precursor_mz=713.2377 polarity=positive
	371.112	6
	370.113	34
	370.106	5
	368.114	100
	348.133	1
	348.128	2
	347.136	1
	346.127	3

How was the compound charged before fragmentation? [2M+Na]+
So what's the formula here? C18H20ClN3O2
Instrument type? Bruker timsTOF Pro 2
Which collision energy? 20 eV
CCS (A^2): 250.0
